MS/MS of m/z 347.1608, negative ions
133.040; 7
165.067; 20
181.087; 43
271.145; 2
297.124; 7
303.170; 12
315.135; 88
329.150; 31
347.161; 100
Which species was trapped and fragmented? [M-H]-
If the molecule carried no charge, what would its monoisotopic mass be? 348.1685
Neutral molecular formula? C18H24N2O5
PRECURSOR_FORMULA: C18H23N2O5-
Propose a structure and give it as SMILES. COC(=O)Nc1ccc(NC(=O)CC2(C(=O)O)CCCCCC2)cc1
MS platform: Bruker timsTOF Pro 2
Which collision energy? 20 eV
CCS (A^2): 256.2
